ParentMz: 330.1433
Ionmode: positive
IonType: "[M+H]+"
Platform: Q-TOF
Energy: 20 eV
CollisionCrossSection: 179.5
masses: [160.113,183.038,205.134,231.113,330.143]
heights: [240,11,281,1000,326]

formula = C15H18F3N3O2
fragments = 231.113 C13H15N2O2+
groups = amide, imide, tertiary amine, urea, benzene ring, pyrrolidine, trifluoromethyl
smiles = c1cccc(C2CCN(CC(=O)NC(=O)NCC(F)(F)F)C2)c1
name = 1-[2-(3-phenylpyrrolidin-1-yl)acetyl]-3-(2,2,2-trifluoroethyl)urea
